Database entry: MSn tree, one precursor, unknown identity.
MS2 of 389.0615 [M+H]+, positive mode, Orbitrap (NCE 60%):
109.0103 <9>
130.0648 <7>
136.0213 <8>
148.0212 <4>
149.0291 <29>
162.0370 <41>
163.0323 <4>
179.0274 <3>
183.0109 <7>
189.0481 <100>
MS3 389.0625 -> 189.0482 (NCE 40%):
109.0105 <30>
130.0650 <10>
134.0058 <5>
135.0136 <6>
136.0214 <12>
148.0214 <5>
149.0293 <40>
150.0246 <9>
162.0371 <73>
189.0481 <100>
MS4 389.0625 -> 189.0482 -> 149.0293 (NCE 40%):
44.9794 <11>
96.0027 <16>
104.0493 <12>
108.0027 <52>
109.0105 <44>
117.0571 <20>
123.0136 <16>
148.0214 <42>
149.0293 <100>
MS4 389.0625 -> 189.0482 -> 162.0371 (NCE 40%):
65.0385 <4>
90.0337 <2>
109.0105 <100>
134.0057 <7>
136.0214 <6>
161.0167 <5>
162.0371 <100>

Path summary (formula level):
C18H17N2O4S2+ -(C8H8O4S)-> C10H9N2S+ -(C2H2N)-> C8H7NS+
C18H17N2O4S2+ -(C8H8O4S)-> C10H9N2S+ -(CHN)-> C9H8NS+
Q: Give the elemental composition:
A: C18H16N2O4S2
Q: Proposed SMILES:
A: CS(=O)(=O)c1cccc(C(=O)OC2CN(c3nc4ccccc4s3)C2)c1
